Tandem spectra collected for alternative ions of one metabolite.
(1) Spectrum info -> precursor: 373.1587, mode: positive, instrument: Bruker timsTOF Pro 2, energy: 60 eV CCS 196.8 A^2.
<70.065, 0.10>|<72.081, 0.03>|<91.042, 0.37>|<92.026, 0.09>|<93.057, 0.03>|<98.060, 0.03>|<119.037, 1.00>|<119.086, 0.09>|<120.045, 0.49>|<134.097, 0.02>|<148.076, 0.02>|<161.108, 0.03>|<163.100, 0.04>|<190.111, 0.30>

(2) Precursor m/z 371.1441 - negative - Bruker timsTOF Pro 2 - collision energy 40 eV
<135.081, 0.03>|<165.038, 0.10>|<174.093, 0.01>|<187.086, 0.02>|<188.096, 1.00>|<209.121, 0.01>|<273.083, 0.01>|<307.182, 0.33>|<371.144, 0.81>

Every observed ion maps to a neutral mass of 372.1514 from 373.1587 as [M+H]+; 372.1514 from 371.1441 as [M-H]-.
Question: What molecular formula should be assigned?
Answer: C20H24N2O3S
Question: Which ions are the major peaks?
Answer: from the [M-H]- precursor, 188.096 C11H12N2O-, 165.038 C9H9OS-
Question: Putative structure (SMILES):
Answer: Cc1cc(C)c(S(=O)(=O)Nc2ccc(C(=O)N3CCCC3)cc2)c(C)c1
